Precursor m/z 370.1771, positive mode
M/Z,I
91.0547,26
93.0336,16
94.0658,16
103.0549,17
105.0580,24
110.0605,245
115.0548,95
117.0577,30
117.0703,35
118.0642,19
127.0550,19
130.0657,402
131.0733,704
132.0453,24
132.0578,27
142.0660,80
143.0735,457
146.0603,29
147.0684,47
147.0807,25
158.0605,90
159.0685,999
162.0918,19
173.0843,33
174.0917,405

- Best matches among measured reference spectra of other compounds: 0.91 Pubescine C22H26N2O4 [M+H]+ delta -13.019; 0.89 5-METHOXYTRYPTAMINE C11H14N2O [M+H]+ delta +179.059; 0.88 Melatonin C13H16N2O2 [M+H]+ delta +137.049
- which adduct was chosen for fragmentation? [M+H]+
- Calc. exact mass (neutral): 369.1689
- Elemental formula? C20H23N3O4
- The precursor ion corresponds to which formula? C20H24N3O4+
- Peak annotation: 159.0685 C10H9NO+, 143.0735 C10H9N+, 131.0733 C9H9N+
- Putative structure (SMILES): COCOc1ccc(NC(=O)NCCc2c[nH]c3ccc(OC)cc23)cc1
- Compound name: 3-[2-(5-methoxy-1H-indol-3-yl)ethyl]-1-[4-(methoxymethoxy)phenyl]urea
- Instrument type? Bruker timsTOF Pro 2
- Collision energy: 60 eV
- Collision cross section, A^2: 189.8
